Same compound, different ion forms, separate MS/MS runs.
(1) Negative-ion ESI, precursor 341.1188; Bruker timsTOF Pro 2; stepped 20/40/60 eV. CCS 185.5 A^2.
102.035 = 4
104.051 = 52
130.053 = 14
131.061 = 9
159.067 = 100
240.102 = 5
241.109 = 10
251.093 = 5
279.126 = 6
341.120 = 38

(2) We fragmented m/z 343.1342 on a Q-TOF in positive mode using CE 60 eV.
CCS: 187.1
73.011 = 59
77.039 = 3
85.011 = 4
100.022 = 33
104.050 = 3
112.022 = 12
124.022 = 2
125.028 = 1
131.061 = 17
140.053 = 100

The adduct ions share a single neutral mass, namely 342.1261 from 341.1188 as [M-H]-, 342.1269 from 343.1342 as [M+H]+.
Q: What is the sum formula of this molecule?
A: C16H18N6OS
Q: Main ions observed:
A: from the [M-H]- precursor, 159.067 C8H7N4-, 104.051 C7H6N-, 102.035 C7H4N-
Q: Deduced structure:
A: Cc1cnc(C(C)(C)NC(=O)Cc2ccc(-n3cnnn3)cc2)s1
